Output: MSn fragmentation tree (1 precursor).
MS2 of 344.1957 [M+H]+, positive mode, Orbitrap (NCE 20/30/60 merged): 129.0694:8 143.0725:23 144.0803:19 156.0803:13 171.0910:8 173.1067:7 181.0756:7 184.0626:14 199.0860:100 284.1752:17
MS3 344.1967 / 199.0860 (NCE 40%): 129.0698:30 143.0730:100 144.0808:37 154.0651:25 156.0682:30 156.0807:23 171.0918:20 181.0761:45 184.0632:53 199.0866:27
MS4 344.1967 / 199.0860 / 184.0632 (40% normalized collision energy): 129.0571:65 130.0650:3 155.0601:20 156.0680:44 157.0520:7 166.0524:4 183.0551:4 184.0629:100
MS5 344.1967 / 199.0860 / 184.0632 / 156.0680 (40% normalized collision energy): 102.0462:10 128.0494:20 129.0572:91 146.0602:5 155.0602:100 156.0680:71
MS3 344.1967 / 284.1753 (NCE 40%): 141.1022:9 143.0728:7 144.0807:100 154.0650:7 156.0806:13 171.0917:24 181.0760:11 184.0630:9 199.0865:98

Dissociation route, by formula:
C19H26N3O3+, minus C7H15NO2 gives C12H11N2O+, minus CH3 gives C11H8N2O+, minus CO gives C10H8N2+
C19H26N3O3+, minus C2H4O2 gives C17H22N3O+
- Which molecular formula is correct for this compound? C19H25N3O3
- What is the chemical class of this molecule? Organic acids and derivatives > Carboxylic acids and derivatives
- Give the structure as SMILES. C(CC(C)C)(NC(=O)N1CCc2c([nH]c3ccccc23)C1)C(=O)OC
